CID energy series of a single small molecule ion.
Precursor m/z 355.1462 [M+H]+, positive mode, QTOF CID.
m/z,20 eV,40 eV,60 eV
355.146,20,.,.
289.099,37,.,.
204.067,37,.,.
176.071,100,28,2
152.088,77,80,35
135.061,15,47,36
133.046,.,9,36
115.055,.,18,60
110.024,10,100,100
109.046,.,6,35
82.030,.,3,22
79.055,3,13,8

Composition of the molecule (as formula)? C20H19FN2O3
Top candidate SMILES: O=C(CN1C(=O)C2C3C=CC(C3)C2C1=O)NC1(c2ccc(F)cc2)CC1
